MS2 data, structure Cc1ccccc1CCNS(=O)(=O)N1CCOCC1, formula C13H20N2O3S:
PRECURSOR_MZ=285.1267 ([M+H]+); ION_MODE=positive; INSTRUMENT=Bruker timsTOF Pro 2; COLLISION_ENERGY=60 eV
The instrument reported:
77.039: 25, 91.055: 100, 93.070: 7, 103.055: 28,
104.063: 25, 115.055: 19, 117.071: 42, 119.086: 28
Collision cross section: 152.6
